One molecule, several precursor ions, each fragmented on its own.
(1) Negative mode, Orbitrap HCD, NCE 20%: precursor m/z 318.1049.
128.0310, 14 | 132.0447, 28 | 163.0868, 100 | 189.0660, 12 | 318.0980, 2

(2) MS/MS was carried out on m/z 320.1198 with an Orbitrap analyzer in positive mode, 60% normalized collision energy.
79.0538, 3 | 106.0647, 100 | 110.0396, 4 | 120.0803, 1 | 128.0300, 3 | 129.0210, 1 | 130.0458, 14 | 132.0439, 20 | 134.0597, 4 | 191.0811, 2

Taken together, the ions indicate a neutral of 319.1122 from 318.1049 as [M-H]-, 319.1125 from 320.1198 as [M+H]+.
FORMULA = C16H15F2N3O2
FRAGMENTS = from the [M-H]- precursor, 189.0660 C10H9N2O2-; 163.0868 C9H11N2O-; 132.0447 C8H6NO-; 128.0310 C6H4F2N-
SMILES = CNC(=O)Cc1ccc(NC(=O)Nc2c(F)cccc2F)cc1
